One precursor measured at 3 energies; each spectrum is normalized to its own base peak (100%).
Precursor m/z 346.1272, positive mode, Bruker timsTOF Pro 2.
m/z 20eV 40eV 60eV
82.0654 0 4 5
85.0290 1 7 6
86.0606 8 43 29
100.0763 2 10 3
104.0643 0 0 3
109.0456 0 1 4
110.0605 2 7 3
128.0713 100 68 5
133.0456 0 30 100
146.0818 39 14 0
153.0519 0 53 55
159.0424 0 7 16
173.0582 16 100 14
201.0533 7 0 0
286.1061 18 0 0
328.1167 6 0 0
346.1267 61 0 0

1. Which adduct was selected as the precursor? [M+H]+
2. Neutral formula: C16H18F3NO4
3. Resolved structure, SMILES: O=C(O)CC1CN(C(=O)CCc2ccc(C(F)(F)F)cc2)CCO1
